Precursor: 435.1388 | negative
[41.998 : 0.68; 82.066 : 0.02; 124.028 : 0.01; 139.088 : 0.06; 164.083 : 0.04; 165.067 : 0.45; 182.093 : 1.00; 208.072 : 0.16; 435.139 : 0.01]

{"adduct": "[M-H]-", "candidate_formulas": "C14H33N2O7PS2 (-1.4 ppm), C19H19F3N6O3 (-2.3 ppm), C21H31ClF2OS2 (-2.8 ppm), C15H29N6O3PS2 (-4.5 ppm); 121 CHNOPSFCl formulas within 5 ppm", "formula": "C19H19F3N6O3", "precursor_ion": "C19H18F3N6O3-", "fragments": "182.093 C8H12N3O2-; 165.067 C8H9N2O2-; 41.998 CNO-", "diagnostic_ions": "41.998 = cyanate", "smiles": "O=C(NCC1CCCC12NC(=O)NC2=O)Nc1ccn(-c2cccc(C(F)(F)F)c2)n1", "instrument": "Orbitrap ID-X, MSn scans merged into one pseudo-MS2", "collision_energy": "stepped or merged NCE 15/20/40/60"}
